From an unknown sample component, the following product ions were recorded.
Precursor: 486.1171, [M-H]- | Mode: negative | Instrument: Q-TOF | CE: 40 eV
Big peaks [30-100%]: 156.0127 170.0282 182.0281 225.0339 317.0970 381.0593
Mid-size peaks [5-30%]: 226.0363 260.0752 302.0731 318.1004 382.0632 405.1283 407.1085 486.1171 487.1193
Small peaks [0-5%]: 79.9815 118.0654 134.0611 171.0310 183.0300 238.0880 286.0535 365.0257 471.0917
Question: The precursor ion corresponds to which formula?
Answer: C23H24N3O5S2-
Question: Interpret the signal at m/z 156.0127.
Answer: C6H6NO2S-
Question: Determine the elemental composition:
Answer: C23H25N3O5S2
Question: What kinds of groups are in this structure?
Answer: amide; sulfonamide; benzene ring
Question: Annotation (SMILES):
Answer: Cc1ccc(S(=O)(=O)NCc2ccccc2)cc1C(=O)NC(C)c1ccc(S(N)(=O)=O)cc1
